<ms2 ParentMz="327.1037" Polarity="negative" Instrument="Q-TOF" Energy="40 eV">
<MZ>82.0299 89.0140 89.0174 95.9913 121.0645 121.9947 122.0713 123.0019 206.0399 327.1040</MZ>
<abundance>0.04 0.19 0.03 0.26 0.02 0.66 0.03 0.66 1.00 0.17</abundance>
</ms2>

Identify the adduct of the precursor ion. [M-H]-. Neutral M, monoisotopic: 328.1106. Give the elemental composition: C15H16N6OS. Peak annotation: 206.0399 C9H8N3OS-, 123.0019 C5H3N2S-, 122.0713 C6H8N3-, 121.9947 C5H2N2S-, 95.9913 C4H2NS-, 89.0140 C5HN2-, 82.0299 C4H4NO-. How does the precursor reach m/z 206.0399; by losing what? C6H7N3. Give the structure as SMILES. N#Cc1ccsc1NC(=O)CN1CCn2c(nnc2C2CC2)C1.
